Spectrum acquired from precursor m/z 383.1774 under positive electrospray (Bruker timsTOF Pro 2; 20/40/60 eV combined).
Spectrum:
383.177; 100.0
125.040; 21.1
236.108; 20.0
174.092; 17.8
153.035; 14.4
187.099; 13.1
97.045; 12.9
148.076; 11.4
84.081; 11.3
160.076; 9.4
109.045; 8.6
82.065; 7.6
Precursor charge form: [M+H]+. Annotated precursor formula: C22H24FN2O3+. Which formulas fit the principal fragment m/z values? 236.108 C13H15FNO2+; 174.092 C11H12NO+; 125.040 C7H6FO+. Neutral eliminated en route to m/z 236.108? C9H9NO. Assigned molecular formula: C22H23FN2O3. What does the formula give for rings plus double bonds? 12. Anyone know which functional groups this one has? carboxylic acid, methoxy, tertiary amine, benzene ring, indole, piperidine, aryl fluoride. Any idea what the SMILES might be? COc1ccc2[nH]cc(C3CCN(C(C(=O)O)c4ccccc4F)CC3)c2c1. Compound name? 2-(2-fluorophenyl)-2-[4-(5-methoxy-1H-indol-3-yl)piperidin-1-yl]acetic acid.
